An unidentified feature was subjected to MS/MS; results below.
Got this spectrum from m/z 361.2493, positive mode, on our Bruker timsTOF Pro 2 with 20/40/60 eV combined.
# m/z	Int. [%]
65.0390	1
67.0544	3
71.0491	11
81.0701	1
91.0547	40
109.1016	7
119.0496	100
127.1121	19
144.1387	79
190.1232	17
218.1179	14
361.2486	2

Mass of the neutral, [M+H]+ basis: 361.2493 - 1.0073 = 360.2420 Da
Note: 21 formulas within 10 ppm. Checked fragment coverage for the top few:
C21H32N2O3 +2.0 ppm, 100%
C26H32O -9.1 ppm, 62%
C17H28N8O +9.5 ppm, 95%
Final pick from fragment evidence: C21H32N2O3, at +2.0 ppm, RDBE 7.
Observed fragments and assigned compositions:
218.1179 C13H16NO2+, loss of C8H17NO
190.1232 C12H16NO+, loss of C9H17NO2
144.1387 C8H18NO+, loss of C13H15NO2
127.1121 C8H15O+, loss of C13H18N2O2
119.0496 C8H7O+, loss of C13H26N2O2
91.0547 C7H7+, loss of C14H26N2O3
71.0491 C4H7O+, loss of C17H26N2O2
The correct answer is 3-methyl-2-[(2-methylphenyl)formamido]-N-[4-(oxolan-2-yl)butan-2-yl]butanamide, C21H32N2O3, SMILES Cc1ccccc1C(=O)NC(C(=O)NC(C)CCC1CCCO1)C(C)C.
